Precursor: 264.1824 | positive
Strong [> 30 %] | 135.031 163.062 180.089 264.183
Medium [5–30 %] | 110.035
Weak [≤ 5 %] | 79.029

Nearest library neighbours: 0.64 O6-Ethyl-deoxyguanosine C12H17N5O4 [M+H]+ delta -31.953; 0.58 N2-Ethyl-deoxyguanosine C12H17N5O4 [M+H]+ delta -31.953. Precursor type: [M+H]+. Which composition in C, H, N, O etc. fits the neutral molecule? C13H21N5O. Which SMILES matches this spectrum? CCC(CC)CN(CC)c1nc(=O)c2cn[nH]c2[nH]1. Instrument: Bruker timsTOF Pro 2. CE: stepped 20/40/60 eV. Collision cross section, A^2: 163.7.
